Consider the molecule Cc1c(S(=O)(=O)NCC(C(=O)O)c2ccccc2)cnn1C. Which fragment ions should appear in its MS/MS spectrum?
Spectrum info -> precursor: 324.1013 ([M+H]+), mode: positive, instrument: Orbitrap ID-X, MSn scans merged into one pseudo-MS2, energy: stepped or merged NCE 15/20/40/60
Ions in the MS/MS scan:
<mz>50.0151 51.0229 52.0307 53.0385 56.0494 95.0603 96.0681 97.0759 111.0552 159.0221 177.0328 188.0486 278.0957 324.1003</mz>
<rel_int>2 3 17 2 50 9 8 7 9 100 21 43 10 3</rel_int>
